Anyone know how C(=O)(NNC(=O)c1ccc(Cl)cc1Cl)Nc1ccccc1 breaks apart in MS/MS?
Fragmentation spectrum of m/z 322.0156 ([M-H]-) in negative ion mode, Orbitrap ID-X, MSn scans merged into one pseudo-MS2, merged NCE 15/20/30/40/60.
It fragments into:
M/Z	RA [%]	assignment
322.015	10	C14H10Cl2N3O2-
202.978	100	C7H5Cl2N2O-
167.002	14	C7H4ClN2O-
144.962	8	C6H3Cl2-
138.996	4	C7H4ClO-
57.009	48	CHN2O-
41.998	6	CNO-
